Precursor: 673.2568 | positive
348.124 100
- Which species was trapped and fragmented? [2M+Na]+
- What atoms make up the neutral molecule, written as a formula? C16H23NO4S
- Can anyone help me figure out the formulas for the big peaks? 348.124 C16H23NNaO4S+
- Instrument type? Bruker timsTOF Pro 2
- Collision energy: 20 eV
- CCS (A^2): 265.8
